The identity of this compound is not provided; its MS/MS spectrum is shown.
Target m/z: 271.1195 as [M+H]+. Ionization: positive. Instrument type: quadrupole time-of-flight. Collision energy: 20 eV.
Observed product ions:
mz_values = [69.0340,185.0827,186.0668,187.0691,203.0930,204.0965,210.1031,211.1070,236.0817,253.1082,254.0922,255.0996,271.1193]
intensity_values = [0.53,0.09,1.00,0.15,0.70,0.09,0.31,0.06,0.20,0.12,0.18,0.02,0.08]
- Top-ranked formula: C14H14N4O2
- Enter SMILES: NC(=O)c1ccn(-c2ccccc2NC(=O)C2CC2)n1
